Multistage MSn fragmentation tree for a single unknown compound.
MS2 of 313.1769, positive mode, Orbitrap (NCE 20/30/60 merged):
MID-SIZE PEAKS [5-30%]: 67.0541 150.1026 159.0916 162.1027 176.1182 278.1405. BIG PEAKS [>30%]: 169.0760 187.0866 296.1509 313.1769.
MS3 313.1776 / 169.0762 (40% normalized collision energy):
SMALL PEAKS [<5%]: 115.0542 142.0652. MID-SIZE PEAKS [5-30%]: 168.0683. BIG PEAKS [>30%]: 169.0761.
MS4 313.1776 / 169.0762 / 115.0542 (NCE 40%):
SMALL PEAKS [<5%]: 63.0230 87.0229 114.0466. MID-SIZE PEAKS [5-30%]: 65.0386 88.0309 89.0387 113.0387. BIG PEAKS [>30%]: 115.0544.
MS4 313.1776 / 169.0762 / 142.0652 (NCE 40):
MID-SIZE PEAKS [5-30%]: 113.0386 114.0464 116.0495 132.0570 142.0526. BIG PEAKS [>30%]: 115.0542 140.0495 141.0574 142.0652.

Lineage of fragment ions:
C16H21N6O+, minus C5H12N4O gives C11H9N2+, minus C2H2N2 gives C9H7+
C16H21N6O+, minus C5H12N4O gives C11H9N2+, minus CHN gives C10H8N+
Give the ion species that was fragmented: [M+H]+. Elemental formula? C16H20N6O. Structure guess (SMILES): c12nnc(C3CCN(c4ccncc4C(N)=O)CC3)n1CCC2.
